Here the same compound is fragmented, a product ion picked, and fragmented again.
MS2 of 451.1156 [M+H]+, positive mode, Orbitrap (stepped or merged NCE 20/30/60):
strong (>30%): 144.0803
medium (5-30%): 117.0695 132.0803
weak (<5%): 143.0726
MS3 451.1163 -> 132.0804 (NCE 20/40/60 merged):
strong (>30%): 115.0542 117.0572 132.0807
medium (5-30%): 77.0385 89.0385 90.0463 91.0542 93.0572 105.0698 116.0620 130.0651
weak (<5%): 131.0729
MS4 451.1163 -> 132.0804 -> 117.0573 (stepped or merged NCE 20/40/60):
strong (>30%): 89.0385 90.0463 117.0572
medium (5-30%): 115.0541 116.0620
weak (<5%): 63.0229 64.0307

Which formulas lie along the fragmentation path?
C21H24FN2O4S2+ -(C12H14FNO4S2)-> C9H10N+ -(CH3)-> C8H7N+
Formula: C21H23FN2O4S2
Smiles: Cc1cc(S(=O)(=O)C2CS(=O)(=O)CC2NCCc2c[nH]c3ccccc23)ccc1F
